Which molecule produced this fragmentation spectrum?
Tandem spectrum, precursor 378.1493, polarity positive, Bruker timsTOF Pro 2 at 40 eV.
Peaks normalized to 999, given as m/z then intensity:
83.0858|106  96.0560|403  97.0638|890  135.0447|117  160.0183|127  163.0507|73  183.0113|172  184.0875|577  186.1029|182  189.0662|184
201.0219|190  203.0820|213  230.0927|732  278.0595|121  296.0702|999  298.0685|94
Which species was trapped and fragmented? [M+H]+
Neutral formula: C18H23N3O4S
Give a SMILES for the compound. Cc1cc(NS(=O)(=O)c2ccc(CC(=O)O)cc2)nn1C1CCCCC1
